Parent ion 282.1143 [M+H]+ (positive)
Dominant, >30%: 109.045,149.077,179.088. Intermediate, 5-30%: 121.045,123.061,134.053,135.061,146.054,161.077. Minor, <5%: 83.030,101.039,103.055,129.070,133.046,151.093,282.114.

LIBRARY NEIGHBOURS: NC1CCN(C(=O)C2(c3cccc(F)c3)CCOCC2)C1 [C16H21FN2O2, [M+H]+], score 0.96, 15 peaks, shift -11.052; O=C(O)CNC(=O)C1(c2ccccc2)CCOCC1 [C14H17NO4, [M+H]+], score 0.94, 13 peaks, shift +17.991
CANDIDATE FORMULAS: C9H20ClN5OS (-2.4 ppm), C14H16FNO4 (+2.4 ppm), C10H21ClN3O2P (+3.7 ppm); 25 CHNOPSFCl formulas within 10 ppm
FORMULA: C14H16FNO4
SMILES: O=C(O)CNC(=O)C1(c2cccc(F)c2)CCOCC1
INSTRUMENT: Bruker timsTOF Pro 2
COLLISION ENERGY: 20/40/60 eV combined
CCS: 158.7
